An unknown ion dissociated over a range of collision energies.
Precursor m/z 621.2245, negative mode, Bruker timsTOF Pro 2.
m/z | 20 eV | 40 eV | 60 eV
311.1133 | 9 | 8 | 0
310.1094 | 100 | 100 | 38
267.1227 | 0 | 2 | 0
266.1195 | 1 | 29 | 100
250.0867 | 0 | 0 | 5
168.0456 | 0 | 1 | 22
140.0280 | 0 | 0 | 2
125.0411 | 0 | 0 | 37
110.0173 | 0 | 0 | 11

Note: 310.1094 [C15H17FNO5-] is the top peak at low CE, replaced by 266.1195 [C14H17FNO3-] once the energy is high.
{"adduct": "[2M-H]-", "fragments": "310.1094 C15H17FNO5-; 266.1195 C14H17FNO3-; 125.0411 C7H6FO-; 110.0173 C6H3FO-", "formula": "C15H18FNO5", "smiles": "COc1cc(C(=O)NC(C(=O)O)C2CCOCC2)ccc1F", "name": "2-[(4-fluoro-3-methoxyphenyl)formamido]-2-(oxan-4-yl)acetic acid"}
